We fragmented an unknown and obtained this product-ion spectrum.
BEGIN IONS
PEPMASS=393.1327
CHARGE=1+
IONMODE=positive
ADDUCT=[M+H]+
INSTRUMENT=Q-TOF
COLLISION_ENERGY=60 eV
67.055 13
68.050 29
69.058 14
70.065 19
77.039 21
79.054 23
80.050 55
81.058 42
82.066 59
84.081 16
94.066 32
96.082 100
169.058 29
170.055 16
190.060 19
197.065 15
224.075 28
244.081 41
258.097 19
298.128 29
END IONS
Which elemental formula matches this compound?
C14H19F3N6O2S
Index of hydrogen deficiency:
7
Connectivity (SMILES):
Cc1c(N2CCC(CS(N)(=O)=O)CC2)nn2c(C(F)(F)F)nnc2c1C
Compound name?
{1-[7,8-dimethyl-3-(trifluoromethyl)-[1,2,4]triazolo[4,3-b]pyridazin-6-yl]piperidin-4-yl}methanesulfonamide
